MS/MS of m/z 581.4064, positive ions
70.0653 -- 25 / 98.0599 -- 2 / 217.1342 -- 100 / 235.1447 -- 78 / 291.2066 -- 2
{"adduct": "[2M+H]+", "formula": "C17H26N2O2", "diagnostic_ions": "70.0653 = pyrrolinium (proline/pyrrolidine immonium)", "smiles": "CC(C)(C)OCc1cccc(CNC(=O)N2CCCC2)c1", "instrument": "Bruker timsTOF Pro 2", "collision_energy": "40 eV", "ccs": "240.1"}
